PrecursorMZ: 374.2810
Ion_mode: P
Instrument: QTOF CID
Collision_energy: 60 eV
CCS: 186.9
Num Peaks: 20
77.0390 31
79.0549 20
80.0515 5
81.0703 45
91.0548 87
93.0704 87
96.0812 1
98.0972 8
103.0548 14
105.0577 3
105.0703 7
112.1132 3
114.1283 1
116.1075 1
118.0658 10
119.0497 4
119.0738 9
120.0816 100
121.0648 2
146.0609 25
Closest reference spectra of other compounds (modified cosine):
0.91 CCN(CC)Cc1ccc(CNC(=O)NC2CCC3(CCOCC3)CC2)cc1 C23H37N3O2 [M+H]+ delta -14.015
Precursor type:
[M+H]+
Composition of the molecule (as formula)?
C22H35N3O2
Major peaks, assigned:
120.0816 C8H10N+, 93.0704 C7H9+, 91.0548 C7H7+
Characteristic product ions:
91.0548 = benzyl/tropylium, 77.0390 = phenyl
Q: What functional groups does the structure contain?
alcohol, tertiary amine, urea, benzene ring, piperidine
Inferred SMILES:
CC1CC(C)CN(Cc2ccc(CNC(=O)NCC3CCC(O)C3)cc2)C1
